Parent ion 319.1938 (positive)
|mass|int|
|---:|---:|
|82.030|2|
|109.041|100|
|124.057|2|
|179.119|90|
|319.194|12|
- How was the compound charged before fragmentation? [M+H]+
- Candidate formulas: C14H24F2N4O2 (-0.7 ppm), C9H25ClF2N8 (+2.0 ppm), C17H23FN4O (+2.9 ppm), C16H27FO5 (+7.1 ppm); 18 CHNOPSFCl formulas within 10 ppm
- Empirical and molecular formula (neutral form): C17H23FN4O
- Peak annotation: 179.119 C10H15N2O+, 109.041 C5H5N2O+
- Annotated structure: CCC(CC)n1ncc(C(=O)NCCc2ccc(F)cn2)c1C
- MS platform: Bruker timsTOF Pro 2
- Which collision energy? stepped 20/40/60 eV
- Collision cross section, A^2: 180.4
